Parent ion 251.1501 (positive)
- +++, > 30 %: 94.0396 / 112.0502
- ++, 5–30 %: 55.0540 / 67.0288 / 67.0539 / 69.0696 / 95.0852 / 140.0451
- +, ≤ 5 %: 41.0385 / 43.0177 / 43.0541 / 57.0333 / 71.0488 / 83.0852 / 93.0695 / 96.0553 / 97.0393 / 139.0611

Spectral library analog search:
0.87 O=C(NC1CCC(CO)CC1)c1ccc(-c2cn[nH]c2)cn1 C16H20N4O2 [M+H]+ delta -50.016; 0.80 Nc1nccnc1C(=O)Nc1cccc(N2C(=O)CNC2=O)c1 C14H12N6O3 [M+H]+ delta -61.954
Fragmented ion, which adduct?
[M+H]+
Formula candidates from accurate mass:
C12H18N4O2 (-0.6 ppm), C12H26OS2 (+1.3 ppm), C7H19ClN8 (+2.8 ppm), C11H22O6 (+4.7 ppm)
Give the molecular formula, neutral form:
C12H18N4O2
State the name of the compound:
3-amino-N-(4-ethyloxan-4-yl)pyrazine-2-carboxamide
Q: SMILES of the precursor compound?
CCC1(NC(=O)c2nccnc2N)CCOCC1
Which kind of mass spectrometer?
Orbitrap ID-X
CE:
60% (normalized)
